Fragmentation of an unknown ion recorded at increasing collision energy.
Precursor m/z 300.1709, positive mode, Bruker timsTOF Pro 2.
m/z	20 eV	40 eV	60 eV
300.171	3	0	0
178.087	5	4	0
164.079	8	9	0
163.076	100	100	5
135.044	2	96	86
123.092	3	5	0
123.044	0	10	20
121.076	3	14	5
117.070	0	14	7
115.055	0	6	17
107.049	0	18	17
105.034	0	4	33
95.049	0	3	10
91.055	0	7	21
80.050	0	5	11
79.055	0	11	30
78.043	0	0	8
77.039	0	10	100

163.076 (C10H11O2+) rules the low-energy spectrum, and 77.039 (C6H5+) rules the high-energy one.
Ion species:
[M+H]+
Identify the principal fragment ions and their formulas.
163.076 C10H11O2+; 135.044 C8H7O2+; 123.044 C7H7O2+; 121.076 C7H9N2+; 117.070 C9H9+; 115.055 C9H7+; 107.049 C7H7O+; 105.034 C7H5O+
Determine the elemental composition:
C17H21N3O2
What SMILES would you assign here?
Cc1ncc(CNCc2cccc3c2OCCCO3)c(C)n1
What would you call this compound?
[(3,4-dihydro-2H-1,5-benzodioxepin-6-yl)methyl][(2,4-dimethylpyrimidin-5-yl)methyl]amine
